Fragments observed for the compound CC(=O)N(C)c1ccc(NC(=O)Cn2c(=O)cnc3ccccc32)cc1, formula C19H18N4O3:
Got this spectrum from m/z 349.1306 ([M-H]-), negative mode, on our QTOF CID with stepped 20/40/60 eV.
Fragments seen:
349.131 50 C19H17N4O3-
185.035 4 C10H5N2O2-
159.057 100 C9H7N2O-
145.041 22 C8H5N2O-
131.062 41 C8H7N2-
129.046 12 C8H5N2-
117.046 6 C7H5N2-
102.036 6 C7H4N-
